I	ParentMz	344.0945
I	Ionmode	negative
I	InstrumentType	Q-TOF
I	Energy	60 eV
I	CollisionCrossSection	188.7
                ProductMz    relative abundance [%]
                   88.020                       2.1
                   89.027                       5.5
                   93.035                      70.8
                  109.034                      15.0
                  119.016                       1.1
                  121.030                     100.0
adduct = [M-H]-
neutral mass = 345.1013
candidate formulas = C18H16FNO5 (+1.5 ppm), C15H21Cl2N3O2 (+2.0 ppm), C13H25ClFNO2S2 (+5.4 ppm), C10H18ClF6N3O (-7.2 ppm), C19H15N5S (-8.8 ppm); 81 CHNOPSFCl formulas within 10 ppm
formula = C18H16FNO5
precursor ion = C18H15FNO5-
fragments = 109.034 C6H4FN-; 93.035 C6H5O-; 89.027 C6H3N-
groups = ester, amide, methoxy, benzene ring, aryl fluoride
smiles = COC(=O)c1cc(NC(=O)Cc2ccc3c(c2)OCCO3)ccc1F
name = methyl 5-[2-(2,3-dihydro-1,4-benzodioxin-6-yl)acetamido]-2-fluorobenzoate
